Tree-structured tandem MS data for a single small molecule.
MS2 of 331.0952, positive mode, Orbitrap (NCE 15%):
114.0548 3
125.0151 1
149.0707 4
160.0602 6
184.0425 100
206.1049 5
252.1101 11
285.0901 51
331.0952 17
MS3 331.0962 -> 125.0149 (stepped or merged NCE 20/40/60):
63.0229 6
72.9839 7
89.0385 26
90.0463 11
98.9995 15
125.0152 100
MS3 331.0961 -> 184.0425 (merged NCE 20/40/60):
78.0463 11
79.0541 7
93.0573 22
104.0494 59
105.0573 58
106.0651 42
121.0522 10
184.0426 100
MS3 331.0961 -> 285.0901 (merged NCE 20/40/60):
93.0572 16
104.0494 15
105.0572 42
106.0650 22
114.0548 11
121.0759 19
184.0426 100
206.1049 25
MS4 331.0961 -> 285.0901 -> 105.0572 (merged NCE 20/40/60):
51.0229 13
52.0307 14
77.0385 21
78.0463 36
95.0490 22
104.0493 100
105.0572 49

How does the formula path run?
C13H19N2O6S+ -(C5H9NO4)-> C8H10NO2S+
C13H19N2O6S+ -(CH2O2)-> C12H17N2O4S+ -(C5H10NO4S)-> C7H7N+
1. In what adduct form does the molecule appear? [M+H]+
2. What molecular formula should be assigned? C13H18N2O6S
3. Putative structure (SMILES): COC(C)(C(=O)O)C(=O)NCc1ccccc1NS(C)(=O)=O
